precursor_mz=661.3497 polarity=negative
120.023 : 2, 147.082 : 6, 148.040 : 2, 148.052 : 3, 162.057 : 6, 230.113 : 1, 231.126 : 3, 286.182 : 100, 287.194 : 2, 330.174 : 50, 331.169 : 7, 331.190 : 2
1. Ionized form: [2M-H]-
2. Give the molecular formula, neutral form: C19H25NO4
3. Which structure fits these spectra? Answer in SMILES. O=C(O)CC1CCCN(C(=O)c2ccc(OCC3CC3)cc2)CC1
4. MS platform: Bruker timsTOF Pro 2
5. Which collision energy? 60 eV
6. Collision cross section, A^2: 252.8
